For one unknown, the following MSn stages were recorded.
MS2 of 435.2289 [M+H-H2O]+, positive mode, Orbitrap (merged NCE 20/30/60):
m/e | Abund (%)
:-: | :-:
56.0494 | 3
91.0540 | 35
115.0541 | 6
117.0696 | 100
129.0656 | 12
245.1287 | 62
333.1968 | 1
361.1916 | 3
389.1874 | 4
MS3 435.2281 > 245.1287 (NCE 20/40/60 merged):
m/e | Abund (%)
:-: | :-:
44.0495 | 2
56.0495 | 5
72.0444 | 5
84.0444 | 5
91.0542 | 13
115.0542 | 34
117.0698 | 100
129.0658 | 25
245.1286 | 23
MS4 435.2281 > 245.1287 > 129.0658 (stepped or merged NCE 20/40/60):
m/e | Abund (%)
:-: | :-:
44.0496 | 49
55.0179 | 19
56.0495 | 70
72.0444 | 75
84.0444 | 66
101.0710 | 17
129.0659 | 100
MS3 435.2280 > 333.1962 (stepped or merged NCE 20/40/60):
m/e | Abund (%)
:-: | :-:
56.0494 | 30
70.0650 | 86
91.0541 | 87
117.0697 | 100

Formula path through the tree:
C26H31N2O4+ -(C12H14O2)-> C14H17N2O2+ -(C9H8)-> C5H9N2O2+
C26H31N2O4+ -(C4H6O3)-> C22H25N2O+
1. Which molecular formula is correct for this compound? C26H32N2O5
2. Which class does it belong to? Peptidomimetics / Peptoid-peptide hybrids
3. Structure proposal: CCOC(=O)C(CCc1ccccc1)NC(C)C(=O)N(CC(=O)O)C1Cc2ccccc2C1
4. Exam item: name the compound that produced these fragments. Delapril
